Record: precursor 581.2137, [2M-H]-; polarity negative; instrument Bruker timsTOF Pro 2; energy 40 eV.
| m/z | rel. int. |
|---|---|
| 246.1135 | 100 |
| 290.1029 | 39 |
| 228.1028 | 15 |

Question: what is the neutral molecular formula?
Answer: C15H17NO5
Question: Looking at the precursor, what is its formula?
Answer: C30H33N2O10-
Question: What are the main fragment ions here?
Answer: 290.1029 C15H16NO5-; 246.1135 C14H16NO3-; 228.1028 C14H14NO2-
Question: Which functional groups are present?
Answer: carboxylic acid, amide, furan
Question: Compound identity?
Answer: rac-5-[(1R,2S,4S)-7-oxabicyclo[2.2.1]heptane-2-carbonyl]-4H,5H,6H,7H-furo[3,2-c]pyridine-4-carboxylic acid
Question: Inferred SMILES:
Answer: O=C(O)C1c2ccoc2CCN1C(=O)C1CC2CCC1O2
